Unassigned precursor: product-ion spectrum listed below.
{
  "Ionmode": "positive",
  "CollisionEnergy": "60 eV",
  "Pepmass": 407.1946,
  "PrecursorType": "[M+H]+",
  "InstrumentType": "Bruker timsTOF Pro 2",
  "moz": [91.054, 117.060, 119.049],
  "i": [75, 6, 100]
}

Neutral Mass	406.1868
Fragments	119.049 C8H7O+, 91.054 C7H7+
Formula	C22H25F3N2O2
Rdbe	10
Smiles	Cc1ccccc1C(=O)NC(C(=O)NC(C)c1ccc(C(F)(F)F)cc1)C(C)C
